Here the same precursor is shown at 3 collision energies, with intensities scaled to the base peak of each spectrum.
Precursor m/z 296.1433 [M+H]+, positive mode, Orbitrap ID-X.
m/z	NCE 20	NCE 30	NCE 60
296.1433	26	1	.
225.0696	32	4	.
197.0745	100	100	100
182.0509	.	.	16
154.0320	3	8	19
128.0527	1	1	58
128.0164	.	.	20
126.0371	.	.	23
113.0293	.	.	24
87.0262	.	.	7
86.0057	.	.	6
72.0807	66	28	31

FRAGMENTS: 225.0696 C10H13N2O2S+; 197.0745 C9H13N2OS+; 182.0509 C8H10N2OS+; 154.0320 C7H8NOS+; 128.0527 C6H10NS+; 126.0371 C6H8NS+; 113.0293 C5H7NS+; 72.0807 C4H10N+
FORMULA: C14H21N3O2S
SMILES: CC(NC(=O)c1cnc(C(C)C)s1)C(=O)N1CCCC1
NAME: N-[(2S)-1-oxo-1-(pyrrolidin-1-yl)propan-2-yl]-2-(propan-2-yl)-1,3-thiazole-5-carboxamide
